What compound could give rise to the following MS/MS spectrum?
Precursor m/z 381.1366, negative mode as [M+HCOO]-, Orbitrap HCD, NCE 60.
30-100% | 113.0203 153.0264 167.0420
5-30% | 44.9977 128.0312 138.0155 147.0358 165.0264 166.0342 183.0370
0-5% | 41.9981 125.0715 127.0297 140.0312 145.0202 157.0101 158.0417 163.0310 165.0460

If [M+HCOO]- is correct, the neutral compound is 381.1366 - 44.9982 = 336.1384 Da.
Taking C16H18F2N4O2 from the 31 candidates at 5 ppm (-4.1 ppm error, RDBE 9).
Taking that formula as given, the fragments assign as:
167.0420 C8H5F2N2-, loss of C9H14N2O4
166.0342 C8H4F2N2-, loss of C9H15N2O4
165.0264 C8H3F2N2-, loss of C9H16N2O4
153.0264 C7H3F2N2-, loss of C10H16N2O4
147.0358 C8H4FN2-, loss of C9H15FN2O4
138.0155 C7H2F2N-, loss of C10H17N3O4
125.0715 C6H9N2O-, loss of C11H10F2N2O3
Confirmed: CC(=O)N1CCC(NC(=O)Cn2cnc3cc(F)c(F)cc32)CC1 (C16H18F2N4O2).
